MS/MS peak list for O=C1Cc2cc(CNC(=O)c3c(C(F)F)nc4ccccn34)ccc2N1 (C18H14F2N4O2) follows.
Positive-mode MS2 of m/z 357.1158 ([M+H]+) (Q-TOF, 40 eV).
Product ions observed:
91.055 = 3%; 117.057 = 2%; 118.066 = 26%; 146.060 = 100%; 149.051 = 16%; 169.058 = 12%; 172.051 = 51%; 212.063 = 97%; 224.063 = 3%
Collision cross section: 187.2
